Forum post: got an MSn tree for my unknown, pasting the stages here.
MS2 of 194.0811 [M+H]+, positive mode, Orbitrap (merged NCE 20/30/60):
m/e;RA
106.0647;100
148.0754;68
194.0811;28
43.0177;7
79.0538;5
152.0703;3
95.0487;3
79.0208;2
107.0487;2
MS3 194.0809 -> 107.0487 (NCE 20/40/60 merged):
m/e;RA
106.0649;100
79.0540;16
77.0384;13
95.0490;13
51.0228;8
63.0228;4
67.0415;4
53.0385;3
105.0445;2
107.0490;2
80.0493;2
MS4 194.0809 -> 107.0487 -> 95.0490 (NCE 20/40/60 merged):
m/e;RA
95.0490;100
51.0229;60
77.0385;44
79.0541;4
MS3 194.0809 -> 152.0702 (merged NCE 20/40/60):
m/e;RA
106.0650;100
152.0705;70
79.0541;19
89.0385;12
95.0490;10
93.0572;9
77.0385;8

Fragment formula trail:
C10H12NO3+ -(C3H5NO2)-> C7H7O+ -(C)-> C6H7O+
C10H12NO3+ -(C2H2O)-> C8H10NO2+
What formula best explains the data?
C10H11NO3
2D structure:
CC(=O)Nc1ccc(CC(=O)O)cc1
Title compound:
actarit
